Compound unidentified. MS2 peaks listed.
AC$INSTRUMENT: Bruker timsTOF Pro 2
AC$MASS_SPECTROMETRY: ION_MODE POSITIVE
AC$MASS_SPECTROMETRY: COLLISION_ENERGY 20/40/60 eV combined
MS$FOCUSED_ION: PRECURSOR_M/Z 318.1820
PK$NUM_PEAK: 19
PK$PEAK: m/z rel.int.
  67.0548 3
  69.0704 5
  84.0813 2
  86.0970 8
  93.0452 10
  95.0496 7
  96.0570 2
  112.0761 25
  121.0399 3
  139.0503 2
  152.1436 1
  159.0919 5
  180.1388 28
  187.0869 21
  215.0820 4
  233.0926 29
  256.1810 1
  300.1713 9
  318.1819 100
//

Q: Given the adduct [M+H]+, what is the neutral mass? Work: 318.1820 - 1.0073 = 317.1747 Da.
Q: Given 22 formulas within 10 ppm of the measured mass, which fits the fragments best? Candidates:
C9H25ClFN7O2 +1.6 ppm, 62%
C8H25FN7O3P +2.1 ppm, 71%
C17H23N3O3 +2.5 ppm, 100%
C10H20FN9O2 +7.3 ppm, 73%
The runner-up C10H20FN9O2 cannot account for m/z 256.1810, which C17H23N3O3 explains as C16H22N3+.
C17H23N3O3 explains the most fragment signal, so it is taken as the formula (+2.5 ppm, 8 rings plus double bonds).
Here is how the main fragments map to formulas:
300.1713 C17H22N3O2+, loss of water (H2O)
233.0926 C12H13N2O3+, loss of piperidine (C5H11N)
187.0869 C11H11N2O+, loss of C6H13NO2
180.1388 C11H18NO+, loss of C6H6N2O2
112.0761 C6H10NO+, loss of C11H14N2O2
95.0496 C6H7O+, loss of C11H17N3O2
93.0452 C5H5N2+, loss of C12H19NO3
86.0970 C5H12N+, loss of C12H12N2O3
69.0704 C5H9+, loss of C12H15N3O3
Assign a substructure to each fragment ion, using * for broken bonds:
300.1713 *C(=O)c1cccc(NC2CCC(C(=O)N3CCCCC3)C2)n1
233.0926 *C(=O)C1CCC(Nc2cccc(C(=O)O)n2)C1
180.1388 *C1CCC(C(=O)N2CCCCC2)C1
112.0761 *C(=O)N1CCCCC1
With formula C17H23N3O3, the structure that explains the spectrum is OC(=O)c1cccc(NC2CCC(C(=O)N3CCCCC3)C2)n1.
Stereoisomers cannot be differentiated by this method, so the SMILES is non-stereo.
